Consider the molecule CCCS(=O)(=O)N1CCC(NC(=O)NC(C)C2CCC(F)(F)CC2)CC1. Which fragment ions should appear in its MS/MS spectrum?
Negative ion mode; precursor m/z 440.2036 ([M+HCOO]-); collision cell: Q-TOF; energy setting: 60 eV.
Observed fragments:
+++ (30-100%): 107.0174 [C3H7O2S-], 122.0279 [C3H8NO2S-], 205.1015 [C8H17N2O2S-] | ++ (5-30%): 163.0545 [C5H11N2O2S-], 163.0617, 175.0550 [C6H11N2O2S-] | + (0-5%): 64.9695 [HO2S-], 78.9732 [HNO2S-]
CCS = 203.3
